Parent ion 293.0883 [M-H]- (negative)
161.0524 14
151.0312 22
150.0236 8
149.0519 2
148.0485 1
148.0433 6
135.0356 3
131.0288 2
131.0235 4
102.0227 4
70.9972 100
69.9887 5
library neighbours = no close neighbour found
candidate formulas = C7H14F4N4O4 (+1.6 ppm), C13H15FN4OS (+1.8 ppm), C18H12F2N2 (-4.3 ppm), C15H13F3N2O (-8.2 ppm); 38 CHNOPSFCl formulas within 10 ppm
formula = C13H15FN4OS
name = N-{4-fluoro-2-[(propan-2-yl)amino]phenyl}-4-methyl-1,2,3-thiadiazole-5-carboxamide
smiles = Cc1nnsc1C(=O)Nc1ccc(F)cc1NC(C)C
instrument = Bruker timsTOF Pro 2
collision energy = 60 eV
ccs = 165.6
